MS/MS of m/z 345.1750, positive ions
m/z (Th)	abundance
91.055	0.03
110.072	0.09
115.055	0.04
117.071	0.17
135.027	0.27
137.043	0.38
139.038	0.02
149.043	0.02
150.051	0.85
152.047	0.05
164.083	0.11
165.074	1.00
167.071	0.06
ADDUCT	[M+H]+
FORMULA	C18H24N4OS
FRAGMENTS	167.071 C12H9N+
SMILES	c1ccc(SC)c(CC(C)NC2CCN(c3cnn(C)c3)C2=O)c1
INSTRUMENT	Bruker timsTOF Pro 2
COLLISION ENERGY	40 eV
CCS	183.8
